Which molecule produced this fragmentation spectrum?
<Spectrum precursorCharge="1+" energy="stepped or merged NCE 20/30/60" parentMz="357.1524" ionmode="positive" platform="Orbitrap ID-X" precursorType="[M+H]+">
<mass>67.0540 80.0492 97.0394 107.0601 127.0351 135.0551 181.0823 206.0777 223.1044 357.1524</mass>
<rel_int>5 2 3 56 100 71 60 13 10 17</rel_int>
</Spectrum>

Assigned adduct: [M+H]+. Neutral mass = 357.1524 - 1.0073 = 356.1451 Da.
Elemental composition C19H18F2N4O (+0.7 ppm, RDBE 12), picked from 36 formulas within 5 ppm.
Explained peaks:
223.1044 C12H13F2N2+, loss of C7H6N2O
181.0823 C11H11F2+, loss of C8H8N4O
135.0551 C7H7N2O+, loss of C12H12F2N2
127.0351 C7H5F2+, loss of C12H14N4O
107.0601 C6H7N2+, loss of C13H12F2N2O
67.0540 C5H7+, loss of C14H12F2N4O
Hence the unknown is c1cc(C2(c3noc(CCc4cnccn4)n3)CCCC2)c(F)cc1F, corresponding to C19H18F2N4O.
